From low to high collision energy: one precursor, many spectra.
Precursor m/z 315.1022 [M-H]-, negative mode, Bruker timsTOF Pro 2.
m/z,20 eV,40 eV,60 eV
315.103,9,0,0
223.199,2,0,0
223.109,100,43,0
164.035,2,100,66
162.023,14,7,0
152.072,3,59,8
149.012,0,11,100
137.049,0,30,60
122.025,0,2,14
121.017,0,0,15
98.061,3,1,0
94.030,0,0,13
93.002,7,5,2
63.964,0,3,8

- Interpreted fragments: 223.109 C11H15N2O3-, 164.035 C8H6NO3-, 162.023 C5H8NO3S-, 152.072 C8H10NO2-, 137.049 C7H7NO2-
- Determine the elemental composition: C13H20N2O5S
- What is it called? N-(3,5-dimethoxyphenyl)-2-(N-methylethanesulfonamido)acetamide
- Structure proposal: CCS(=O)(=O)N(C)CC(=O)Nc1cc(OC)cc(OC)c1
